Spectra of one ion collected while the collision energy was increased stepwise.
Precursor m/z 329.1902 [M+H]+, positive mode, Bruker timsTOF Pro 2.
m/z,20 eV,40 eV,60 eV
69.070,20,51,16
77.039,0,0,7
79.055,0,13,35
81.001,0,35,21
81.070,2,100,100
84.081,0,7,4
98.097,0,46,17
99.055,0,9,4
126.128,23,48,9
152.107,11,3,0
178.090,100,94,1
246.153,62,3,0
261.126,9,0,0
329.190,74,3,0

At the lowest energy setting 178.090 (C7H16NO2S+) is the base peak; at the highest, 81.070 (C6H9+) is.
Note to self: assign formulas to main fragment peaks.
178.090 C7H16NO2S+; 152.107 C9H14NO+; 126.128 C8H16N+; 98.097 C6H12N+; 81.070 C6H9+; 81.001 CH5O2S+; 79.055 C6H7+; 69.070 C5H9+
Chemical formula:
C16H28N2O3S
Proper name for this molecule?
3-cyclopropyl-3-(1-cyclopropylethyl)-1-[(1R,2R)-2-methanesulfonylcyclohexyl]urea
What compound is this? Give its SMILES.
CC(C1CC1)N(C(=O)NC1CCCCC1S(C)(=O)=O)C1CC1
